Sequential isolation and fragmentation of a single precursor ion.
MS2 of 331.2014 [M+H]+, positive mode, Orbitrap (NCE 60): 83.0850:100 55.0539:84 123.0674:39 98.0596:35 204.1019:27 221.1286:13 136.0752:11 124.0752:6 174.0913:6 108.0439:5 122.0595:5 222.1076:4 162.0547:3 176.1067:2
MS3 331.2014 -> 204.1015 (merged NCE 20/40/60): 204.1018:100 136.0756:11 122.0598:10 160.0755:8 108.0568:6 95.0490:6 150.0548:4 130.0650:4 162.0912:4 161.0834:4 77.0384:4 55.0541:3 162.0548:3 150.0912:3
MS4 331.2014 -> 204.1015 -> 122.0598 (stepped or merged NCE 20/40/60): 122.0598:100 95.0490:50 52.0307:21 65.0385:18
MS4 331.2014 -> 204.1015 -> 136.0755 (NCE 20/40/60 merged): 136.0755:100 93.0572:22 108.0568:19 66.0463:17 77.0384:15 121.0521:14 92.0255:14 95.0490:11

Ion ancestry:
C19H27N2O3+ -(C7H13NO)-> C12H14NO2+ -(C5H6O)-> C7H8NO+
C19H27N2O3+ -(C7H13NO)-> C12H14NO2+ -(C4H4O)-> C8H10NO+
formula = C19H26N2O3
smiles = COc1ccc(N2CC(CNC(=O)C3CCCCC3)CC2=O)cc1
